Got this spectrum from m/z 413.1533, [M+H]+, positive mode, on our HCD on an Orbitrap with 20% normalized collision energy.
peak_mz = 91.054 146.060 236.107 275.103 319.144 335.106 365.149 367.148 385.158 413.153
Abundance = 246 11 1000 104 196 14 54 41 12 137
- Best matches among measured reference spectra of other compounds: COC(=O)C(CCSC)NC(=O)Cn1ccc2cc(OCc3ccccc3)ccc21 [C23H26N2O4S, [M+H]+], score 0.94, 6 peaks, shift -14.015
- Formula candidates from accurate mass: C16H29ClF4O3S (-0.4 ppm), C12H28ClF3N6S2 (+0.7 ppm), C22H24N2O4S (+0.8 ppm), C17H25ClN6O2S (+2.9 ppm); 90 CHNOPSFCl formulas within 5 ppm
- Which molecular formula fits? C22H24N2O4S
- What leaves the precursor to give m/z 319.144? C2H6O2S
- Give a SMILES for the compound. CSCCC(NC(=O)Cn1ccc2cc(OCc3ccccc3)ccc21)C(=O)O
